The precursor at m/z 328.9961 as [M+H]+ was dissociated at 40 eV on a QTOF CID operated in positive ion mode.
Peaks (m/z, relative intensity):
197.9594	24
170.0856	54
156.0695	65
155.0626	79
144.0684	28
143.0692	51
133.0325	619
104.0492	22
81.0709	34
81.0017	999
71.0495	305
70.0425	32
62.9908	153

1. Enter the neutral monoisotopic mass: 327.9881
2. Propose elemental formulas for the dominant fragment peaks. 133.0325 C5H9O2S+, 81.0017 CH5O2S+, 62.9908 CH3OS+
3. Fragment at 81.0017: CH5O2S+
4. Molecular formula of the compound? C12H13BrN2O2S
5. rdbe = 7
6. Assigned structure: CS(=O)(=O)C1(CNc2ccc(Br)cc2C#N)CC1
